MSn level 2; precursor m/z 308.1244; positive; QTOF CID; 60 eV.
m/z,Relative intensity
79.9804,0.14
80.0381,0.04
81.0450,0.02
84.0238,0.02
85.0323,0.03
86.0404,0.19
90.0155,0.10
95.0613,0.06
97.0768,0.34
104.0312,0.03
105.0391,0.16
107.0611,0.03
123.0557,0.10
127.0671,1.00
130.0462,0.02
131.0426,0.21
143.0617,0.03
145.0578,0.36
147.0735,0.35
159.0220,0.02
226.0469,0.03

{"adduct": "[M+H]+", "formula": "C12H19F2N3O2S", "smiles": "CCC1(CNS(=O)(=O)c2c(C(F)F)c(C)nn2C)CC1", "name": "4-(difluoromethyl)-N-[(1-ethylcyclopropyl)methyl]-1,3-dimethyl-1H-pyrazole-5-sulfonamide"}
